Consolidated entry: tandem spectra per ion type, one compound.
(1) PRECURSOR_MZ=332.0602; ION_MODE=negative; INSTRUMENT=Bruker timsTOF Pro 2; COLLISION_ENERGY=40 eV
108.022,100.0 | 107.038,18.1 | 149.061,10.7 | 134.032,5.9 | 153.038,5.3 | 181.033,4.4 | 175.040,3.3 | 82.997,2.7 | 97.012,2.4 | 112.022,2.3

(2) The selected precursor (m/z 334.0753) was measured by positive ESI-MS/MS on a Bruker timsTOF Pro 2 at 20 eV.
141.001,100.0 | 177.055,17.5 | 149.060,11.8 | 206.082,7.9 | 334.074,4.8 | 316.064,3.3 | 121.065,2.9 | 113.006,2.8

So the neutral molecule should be 333.0675 from 332.0602 as [M-H]-; 333.0680 from 334.0753 as [M+H]+.
Q: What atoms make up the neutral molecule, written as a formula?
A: C16H15NO5S
Q: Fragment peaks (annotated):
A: from the [M-H]- precursor, 181.033 C9H9O2S-, 175.040 C10H7O3-, 149.061 C9H9O2-, 108.022 C6H4O2-
Q: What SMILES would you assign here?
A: CC1Oc2ccccc2OC1C(=O)NCc1ccc(C(=O)O)s1
